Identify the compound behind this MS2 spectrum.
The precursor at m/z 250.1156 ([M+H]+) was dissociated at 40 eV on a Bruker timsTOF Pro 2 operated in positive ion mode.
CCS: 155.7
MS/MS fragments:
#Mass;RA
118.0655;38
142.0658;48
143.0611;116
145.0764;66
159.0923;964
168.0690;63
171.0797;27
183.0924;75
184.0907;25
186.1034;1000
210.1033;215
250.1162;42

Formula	C13H13F2N3
Smiles	N(c1ncnc2ccc(C)cc12)C1CC(F)(F)C1
